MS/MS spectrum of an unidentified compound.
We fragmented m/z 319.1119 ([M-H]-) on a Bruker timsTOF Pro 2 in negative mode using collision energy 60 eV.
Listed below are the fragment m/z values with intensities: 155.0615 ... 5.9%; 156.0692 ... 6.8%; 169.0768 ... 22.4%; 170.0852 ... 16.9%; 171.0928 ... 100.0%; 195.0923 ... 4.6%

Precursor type [M-H]-; M(neutral) = 319.1119 + 1.0073 = 320.1192 Da.
Taking C16H20N2O3S from the 55 candidates at 10 ppm (-0.9 ppm error, RDBE 8).
Fragments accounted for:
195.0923 C13H11N2-, loss of C3H8O3S
171.0928 C11H11N2-, loss of C5H8O3S
169.0768 C11H9N2-, loss of C5H10O3S
155.0615 C10H7N2-, loss of C6H12O3S
Explained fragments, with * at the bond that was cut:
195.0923 *CCNc1c(*)cnc2c(C)c(C)ccc12
171.0928 *Nc1c(*)cnc2c(C)c(C)ccc12
169.0768 *Nc1c(*)cnc2c(C)c(C)ccc12
The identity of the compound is CCS(=O)CCNc1c(C(=O)O)cnc2c(C)c(C)ccc12, formula C16H20N2O3S.
